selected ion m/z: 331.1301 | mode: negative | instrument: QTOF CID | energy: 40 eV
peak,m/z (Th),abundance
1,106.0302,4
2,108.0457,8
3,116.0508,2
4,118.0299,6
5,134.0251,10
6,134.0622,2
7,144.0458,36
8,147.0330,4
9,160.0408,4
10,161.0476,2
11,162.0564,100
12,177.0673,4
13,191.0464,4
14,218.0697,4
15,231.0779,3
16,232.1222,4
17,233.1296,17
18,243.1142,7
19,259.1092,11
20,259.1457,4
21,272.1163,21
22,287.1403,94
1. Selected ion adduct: [M-H]-
2. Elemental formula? C17H20N2O5
3. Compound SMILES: CC1Oc2c(cccc2C(=O)N2CCCC(C)(C(=O)O)C2)NC1=O
4. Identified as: 3-methyl-1-(2-methyl-3-oxo-3,4-dihydro-2H-1,4-benzoxazine-8-carbonyl)piperidine-3-carboxylic acid
